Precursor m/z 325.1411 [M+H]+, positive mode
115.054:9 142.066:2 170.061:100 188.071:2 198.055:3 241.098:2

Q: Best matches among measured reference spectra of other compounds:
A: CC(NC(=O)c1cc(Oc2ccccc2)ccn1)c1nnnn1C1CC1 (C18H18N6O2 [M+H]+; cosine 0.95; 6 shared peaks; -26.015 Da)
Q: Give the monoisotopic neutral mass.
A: 324.1335
Q: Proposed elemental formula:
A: C16H16N6O2
Q: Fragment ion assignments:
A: 170.061 C11H8NO+
Q: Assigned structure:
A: CC(NC(=O)c1cc(Oc2ccccc2)ccn1)c1nnnn1C
Q: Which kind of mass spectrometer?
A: Bruker timsTOF Pro 2
Q: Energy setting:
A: 40 eV
Q: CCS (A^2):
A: 178.9
